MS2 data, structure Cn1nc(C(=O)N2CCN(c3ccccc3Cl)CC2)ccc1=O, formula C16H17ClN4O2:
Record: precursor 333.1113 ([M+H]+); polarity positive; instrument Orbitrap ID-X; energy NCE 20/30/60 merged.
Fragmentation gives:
53.0383 : 10.0, 95.0123 : 13.2, 109.0280 : 10.5, 109.0391 : 8.2, 137.0343 : 21.3, 139.0500 : 4.9, 154.0414 : 5.7, 155.0447 : 37.3, 180.0766 : 13.3, 206.0923 : 33.7, 290.0690 : 58.2, 333.1109 : 100.0
